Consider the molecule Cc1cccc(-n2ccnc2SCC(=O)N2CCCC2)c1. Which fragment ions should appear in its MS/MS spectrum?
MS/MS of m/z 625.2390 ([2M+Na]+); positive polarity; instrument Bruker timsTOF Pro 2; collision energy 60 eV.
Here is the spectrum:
324.1147|1.000,181.0744|0.571,166.0305|0.106,253.0408|0.059,225.0465|0.026
Ion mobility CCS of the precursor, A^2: 259.2
